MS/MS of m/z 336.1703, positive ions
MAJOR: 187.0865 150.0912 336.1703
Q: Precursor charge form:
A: [M+H]+
Q: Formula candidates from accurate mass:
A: C20H21N3O2 (-1.1 ppm), C11H23FN7O2P (-1.4 ppm), C15H21F4N3O (+2.8 ppm); 19 CHNOPSFCl formulas within 5 ppm
Q: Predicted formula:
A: C20H21N3O2
Q: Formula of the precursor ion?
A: C20H22N3O2+
Q: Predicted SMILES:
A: CCOc1ccc(N2CC(c3nc4ccc(C)cc4[nH]3)CC2=O)cc1
Q: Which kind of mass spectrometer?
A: Orbitrap ID-X
Q: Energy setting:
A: 20% (normalized)
